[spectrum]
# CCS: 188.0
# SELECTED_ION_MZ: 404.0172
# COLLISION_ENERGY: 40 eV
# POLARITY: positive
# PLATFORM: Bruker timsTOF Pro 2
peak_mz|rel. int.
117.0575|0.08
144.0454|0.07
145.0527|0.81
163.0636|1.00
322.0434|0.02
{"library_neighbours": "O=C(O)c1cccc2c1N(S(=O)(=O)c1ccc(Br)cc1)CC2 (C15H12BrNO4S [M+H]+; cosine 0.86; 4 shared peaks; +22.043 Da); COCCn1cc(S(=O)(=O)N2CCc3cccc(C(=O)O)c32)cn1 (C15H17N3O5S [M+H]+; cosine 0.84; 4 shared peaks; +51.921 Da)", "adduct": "[M+H]+", "neutral_mass": "403.0093", "formula": "C16H12ClF2NO5S", "fragments": "145.0527 C9H7NO+; 117.0575 C8H7N+", "smiles": "O=C(O)c1cccc2c1N(S(=O)(=O)c1ccc(OC(F)F)c(Cl)c1)CC2"}
